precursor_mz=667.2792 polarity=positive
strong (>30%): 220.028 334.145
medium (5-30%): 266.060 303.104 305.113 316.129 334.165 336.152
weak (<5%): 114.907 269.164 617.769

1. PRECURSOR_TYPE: [2M+H]+
2. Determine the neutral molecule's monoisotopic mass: 333.1356
3. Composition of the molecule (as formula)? C16H20ClN5O
4. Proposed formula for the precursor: C32H41Cl2N10O2+
5. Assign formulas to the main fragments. 220.028 C10H7ClN3O+
6. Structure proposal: CNCC1CCN(C(=O)c2nn(-c3cccc(Cl)c3)nc2C)C1
7. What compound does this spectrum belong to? ({1-[2-(3-chlorophenyl)-5-methyl-2H-1,2,3-triazole-4-carbonyl]pyrrolidin-3-yl}methyl)(methyl)amine
8. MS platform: Bruker timsTOF Pro 2
9. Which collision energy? 60 eV
10. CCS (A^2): 246.7
